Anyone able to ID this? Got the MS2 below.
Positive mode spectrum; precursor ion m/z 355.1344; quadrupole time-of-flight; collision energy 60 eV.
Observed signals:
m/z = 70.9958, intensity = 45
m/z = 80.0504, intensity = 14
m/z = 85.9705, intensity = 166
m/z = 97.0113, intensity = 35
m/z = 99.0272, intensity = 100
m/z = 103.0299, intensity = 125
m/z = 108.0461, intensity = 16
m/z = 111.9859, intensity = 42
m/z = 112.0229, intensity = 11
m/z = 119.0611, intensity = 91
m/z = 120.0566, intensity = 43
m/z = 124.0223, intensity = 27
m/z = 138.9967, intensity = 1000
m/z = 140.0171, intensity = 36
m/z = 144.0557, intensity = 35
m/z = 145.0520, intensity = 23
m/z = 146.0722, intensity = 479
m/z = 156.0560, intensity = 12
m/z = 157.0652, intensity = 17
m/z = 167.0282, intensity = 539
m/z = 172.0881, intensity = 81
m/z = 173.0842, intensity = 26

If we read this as [M+H]+, the neutral should be 355.1344 - 1.0073 = 354.1271 Da.
Searched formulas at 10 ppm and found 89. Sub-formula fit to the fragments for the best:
C14H19FN6O2S -0.8 ppm, 100%
C15H23N4O2PS -2.3 ppm, 100%
C17H18N6OS +2.4 ppm, 100%
Fragment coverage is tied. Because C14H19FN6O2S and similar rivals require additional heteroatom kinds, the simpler C17H18N6OS is chosen (+2.4 ppm; RDBE 12).
Major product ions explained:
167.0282 C7H7N2OS+, loss of C10H12N4
146.0722 C8H8N3+, loss of C9H11N3OS
138.9967 C5H3N2OS+, loss of C12H16N4
119.0611 C7H7N2+, loss of C10H12N4OS
103.0299 C6H3N2+, loss of C11H16N4OS
Putative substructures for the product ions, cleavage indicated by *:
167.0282 *C(=O)Nc1nc(C2CC2)cs1
103.0299 *c1ccc(C#N)cn1
Result: 4-(5-cyanopyridin-2-yl)-N-(4-cyclopropyl-1,3-thiazol-2-yl)piperazine-1-carboxamide | C17H18N6OS | N#Cc1ccc(N2CCN(C(=O)Nc3nc(C4CC4)cs3)CC2)nc1
